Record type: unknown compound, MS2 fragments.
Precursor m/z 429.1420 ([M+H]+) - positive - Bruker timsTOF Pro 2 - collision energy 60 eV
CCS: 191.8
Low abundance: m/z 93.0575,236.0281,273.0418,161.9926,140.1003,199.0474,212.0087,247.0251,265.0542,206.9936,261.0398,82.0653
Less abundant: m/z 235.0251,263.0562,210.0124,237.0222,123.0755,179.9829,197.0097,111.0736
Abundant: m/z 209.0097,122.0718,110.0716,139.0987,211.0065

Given [M+H]+, one obtains M = 429.1420 - 1.0073 = 428.1347 Da.
Mass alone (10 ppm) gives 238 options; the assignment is C18H20ClF3N6O, error +1.9 ppm, RDBE 10.
Fragment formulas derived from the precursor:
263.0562 C11H11ClF3N2+, loss of C7H10N4O
235.0251 C9H7ClF3N2+, loss of C9H14N4O
209.0097 C7H5ClF3N2+, loss of C11H16N4O
197.0097 C6H5ClF3N2+, loss of C12H16N4O
179.9829 C6H2ClF3N+, loss of C12H19N5O
122.0718 C6H8N3+, loss of C12H13ClF3N3O
110.0716 C5H8N3+, loss of C13H13ClF3N3O
These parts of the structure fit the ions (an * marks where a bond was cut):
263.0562 *C1CCN(c2ncc(C(F)(F)F)cc2Cl)CC1
197.0097 *N(*)c1ncc(C(F)(F)F)cc1Cl
179.9829 *c1ncc(C(F)(F)F)cc1Cl
122.0718 *Cc1nnc2n1CCC2
The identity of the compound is n1cc(C(F)(F)F)cc(Cl)c1N1CCC(C(=O)NCc2nnc3n2CCC3)CC1, formula C18H20ClF3N6O.
